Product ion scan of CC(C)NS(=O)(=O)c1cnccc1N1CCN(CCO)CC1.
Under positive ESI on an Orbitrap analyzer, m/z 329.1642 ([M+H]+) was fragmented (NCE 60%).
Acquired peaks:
Intense: [44.0495 70.0650 72.0442 88.0756 98.0599 133.0760 137.0167 146.0712 151.0323 161.0947 163.0324 204.0590]
Moderate: [45.0335 119.0602 174.1027 190.0434]
